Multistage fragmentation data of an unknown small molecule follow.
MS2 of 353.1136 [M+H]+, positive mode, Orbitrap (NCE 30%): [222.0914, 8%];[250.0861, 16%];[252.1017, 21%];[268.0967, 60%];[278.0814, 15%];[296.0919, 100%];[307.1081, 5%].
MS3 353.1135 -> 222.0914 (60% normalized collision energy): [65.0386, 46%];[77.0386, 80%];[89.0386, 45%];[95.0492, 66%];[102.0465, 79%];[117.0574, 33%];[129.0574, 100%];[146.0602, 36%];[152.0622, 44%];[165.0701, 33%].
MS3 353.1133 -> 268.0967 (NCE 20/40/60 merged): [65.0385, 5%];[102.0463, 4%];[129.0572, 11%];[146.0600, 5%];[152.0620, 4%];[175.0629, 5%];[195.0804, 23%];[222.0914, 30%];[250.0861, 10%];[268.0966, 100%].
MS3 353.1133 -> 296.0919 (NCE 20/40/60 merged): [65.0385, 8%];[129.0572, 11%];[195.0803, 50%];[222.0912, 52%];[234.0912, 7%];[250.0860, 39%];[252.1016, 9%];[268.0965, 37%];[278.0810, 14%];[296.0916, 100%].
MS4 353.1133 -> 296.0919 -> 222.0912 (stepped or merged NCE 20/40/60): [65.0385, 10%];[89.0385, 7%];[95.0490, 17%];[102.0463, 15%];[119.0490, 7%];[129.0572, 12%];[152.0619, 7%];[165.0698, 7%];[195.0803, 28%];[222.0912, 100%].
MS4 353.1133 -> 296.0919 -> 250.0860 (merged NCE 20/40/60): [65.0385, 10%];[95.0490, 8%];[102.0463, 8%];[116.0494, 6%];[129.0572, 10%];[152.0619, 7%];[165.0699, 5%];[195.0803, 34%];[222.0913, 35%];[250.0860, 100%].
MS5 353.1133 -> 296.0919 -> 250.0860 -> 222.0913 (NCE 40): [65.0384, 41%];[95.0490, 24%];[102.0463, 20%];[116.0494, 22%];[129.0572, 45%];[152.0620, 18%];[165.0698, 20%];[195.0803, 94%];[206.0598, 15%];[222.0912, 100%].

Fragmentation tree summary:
C19H17N2O5+ -(C4H5NO4)-> C15H12NO+
C19H17N2O5+ -(C2H3NO)-> C17H14NO4+ -(C2H2O3)-> C15H12NO+
C19H17N2O5+ -(C2H3NO)-> C17H14NO4+ -(CH2O2)-> C16H12NO2+ -(CO)-> C15H12NO+
- Determine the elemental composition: C19H16N2O5
- Which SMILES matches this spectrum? Cc1nc(C(=O)NCC(=O)O)c(O)c2ccc(Oc3ccccc3)cc12
- Putative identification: Roxadustat
